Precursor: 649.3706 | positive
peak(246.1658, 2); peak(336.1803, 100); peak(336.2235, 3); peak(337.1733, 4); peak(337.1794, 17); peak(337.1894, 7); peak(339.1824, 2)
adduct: [2M+Na]+
neutral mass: 313.1903
formula: C17H23N5O
fragments: 336.1803 C17H23N5NaO+
instrument: Bruker timsTOF Pro 2
collision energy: stepped 20/40/60 eV
